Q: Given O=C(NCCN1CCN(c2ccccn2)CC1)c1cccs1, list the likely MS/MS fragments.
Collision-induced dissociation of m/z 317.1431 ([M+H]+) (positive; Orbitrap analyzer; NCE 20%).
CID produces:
121.0759 (42, C7H9N2+), 147.0915 (3, C9H11N2+), 154.0320 (45, C7H8NOS+), 164.1182 (14, C9H14N3+), 299.1324 (4, C16H19N4S+), 317.1428 (100, C16H21N4OS+)
